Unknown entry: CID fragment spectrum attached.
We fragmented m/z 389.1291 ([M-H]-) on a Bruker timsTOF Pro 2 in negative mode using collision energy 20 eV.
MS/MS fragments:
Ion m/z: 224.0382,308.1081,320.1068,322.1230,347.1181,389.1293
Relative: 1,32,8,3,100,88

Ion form [M-H]-; neutral M computed as 389.1291 + 1.0073 = 390.1364.
Candidates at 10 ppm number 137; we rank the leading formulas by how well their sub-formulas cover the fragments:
C18H28ClO5P +0.2 ppm, 100%
C18H22N4O4S +0.5 ppm, 100%
C14H27FO9S +1.0 ppm, 100%
C26H18N2O2 -1.2 ppm, 100%
C11H22N10O2S2 -1.2 ppm, 100%
Coverage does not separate C18H22N4O4S from C26H18N2O2; the formula is C18H22N4O4S (+0.5 ppm, RDBE 10).
Which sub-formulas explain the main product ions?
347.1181 C16H19N4O3S-, loss of C2H2O
320.1068 C15H18N3O3S-, loss of C3H3NO
308.1081 C14H18N3O3S-, loss of C4H3NO
What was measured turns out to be O=C1CCCc2cc(S(=O)(=O)N3CCN(Cc4ccon4)CC3)ccc2N1, i.e. C18H22N4O4S.
